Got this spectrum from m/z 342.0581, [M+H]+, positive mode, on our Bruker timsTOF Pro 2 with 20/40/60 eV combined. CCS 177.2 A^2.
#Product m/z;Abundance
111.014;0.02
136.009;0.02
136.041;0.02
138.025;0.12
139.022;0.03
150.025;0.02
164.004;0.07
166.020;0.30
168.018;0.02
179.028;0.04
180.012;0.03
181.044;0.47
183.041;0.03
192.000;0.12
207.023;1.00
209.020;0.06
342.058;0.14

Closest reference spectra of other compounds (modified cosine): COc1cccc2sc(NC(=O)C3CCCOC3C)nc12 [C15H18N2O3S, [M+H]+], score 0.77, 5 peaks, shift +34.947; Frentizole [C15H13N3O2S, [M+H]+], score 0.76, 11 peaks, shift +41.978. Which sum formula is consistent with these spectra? C13H15N3O4S2. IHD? 8. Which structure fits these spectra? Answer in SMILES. COc1ccc2nc(NC(=O)NC3CCS(=O)(=O)C3)sc2c1. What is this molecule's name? 1-(1,1-dioxo-1lambda6-thiolan-3-yl)-3-(6-methoxy-1,3-benzothiazol-2-yl)urea.
